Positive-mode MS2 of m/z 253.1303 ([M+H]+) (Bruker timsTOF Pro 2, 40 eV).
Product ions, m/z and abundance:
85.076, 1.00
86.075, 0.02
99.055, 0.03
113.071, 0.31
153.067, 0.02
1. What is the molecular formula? C11H16N4O3
2. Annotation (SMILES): Cc1cc(NC(=O)CCN2CCNC(=O)C2)no1
